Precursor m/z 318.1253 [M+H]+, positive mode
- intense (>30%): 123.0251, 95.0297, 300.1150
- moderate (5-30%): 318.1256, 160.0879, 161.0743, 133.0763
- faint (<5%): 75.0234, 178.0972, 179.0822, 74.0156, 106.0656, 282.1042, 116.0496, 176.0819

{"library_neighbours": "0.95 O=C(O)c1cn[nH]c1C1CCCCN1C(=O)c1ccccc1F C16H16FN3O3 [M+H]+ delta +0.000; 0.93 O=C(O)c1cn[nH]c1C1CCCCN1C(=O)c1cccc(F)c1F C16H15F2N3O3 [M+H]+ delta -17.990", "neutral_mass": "317.1176", "formula": "C16H16FN3O3", "rdbe": "10", "smiles": "O=C(O)c1cn[nH]c1C1CCCCN1C(=O)c1cccc(F)c1", "instrument": "Bruker timsTOF Pro 2", "collision_energy": "stepped 20/40/60 eV", "ccs": "168.8"}
